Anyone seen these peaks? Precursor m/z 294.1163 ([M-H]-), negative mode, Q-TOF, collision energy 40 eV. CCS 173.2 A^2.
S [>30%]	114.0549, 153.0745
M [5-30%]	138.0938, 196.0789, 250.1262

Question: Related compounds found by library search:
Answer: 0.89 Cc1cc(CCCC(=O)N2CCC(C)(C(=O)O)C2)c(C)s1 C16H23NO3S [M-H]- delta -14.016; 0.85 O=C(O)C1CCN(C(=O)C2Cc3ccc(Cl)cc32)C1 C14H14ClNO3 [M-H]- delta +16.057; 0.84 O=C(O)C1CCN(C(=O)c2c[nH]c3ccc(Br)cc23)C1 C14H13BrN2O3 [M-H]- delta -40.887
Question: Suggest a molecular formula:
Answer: C15H21NO3S
Question: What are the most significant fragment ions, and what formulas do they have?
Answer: 153.0745 C9H13S-, 138.0938 C8H12NO-, 114.0549 C5H8NO2-
Question: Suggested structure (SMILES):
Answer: C(=O)(O)C1CCN(C(=O)CCCc2cc(C)sc2C)C1
